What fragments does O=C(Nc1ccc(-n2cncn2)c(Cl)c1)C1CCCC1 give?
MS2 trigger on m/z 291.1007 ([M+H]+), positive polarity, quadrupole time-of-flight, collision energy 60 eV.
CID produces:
	69.0700[6] C5H9+
	90.0343[11] C6H4N+
	99.0002[6]
	105.0452[33]
	106.0527[13]
	117.0450[13]
	126.0111[5] C6H5ClN+
	132.0561[32]
	133.0641[100]
	134.0481[8]
	141.0219[11]
	153.0220[7]
	160.0742[9] C10H10NO+
	168.0324[7]
	195.0434[6] C8H8ClN4+
